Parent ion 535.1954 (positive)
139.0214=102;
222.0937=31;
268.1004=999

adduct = [2M+H]+
formula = C13H17NO3S
precursor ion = C26H35N2O6S2+
fragments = 268.1004 C13H18NO3S+, 222.0937 C12H16NOS+, 139.0214 C7H7OS+
groups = carboxylic acid, amide, piperidine, thiophene
smiles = C1CCCN(C(=O)c2cc(C)c(C)s2)C1C(=O)O
name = 1-(4,5-dimethylthiophene-2-carbonyl)piperidine-2-carboxylic acid
instrument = Bruker timsTOF Pro 2
collision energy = 20 eV
ccs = 222.8
